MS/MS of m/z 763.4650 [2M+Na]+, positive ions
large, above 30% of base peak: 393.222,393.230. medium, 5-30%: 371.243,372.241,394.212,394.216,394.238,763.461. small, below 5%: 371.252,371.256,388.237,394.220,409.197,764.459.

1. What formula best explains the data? C21H30N4O2
2. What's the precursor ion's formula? C42H60N8NaO4+
3. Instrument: Bruker timsTOF Pro 2
4. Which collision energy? 20 eV
5. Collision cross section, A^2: 276.8
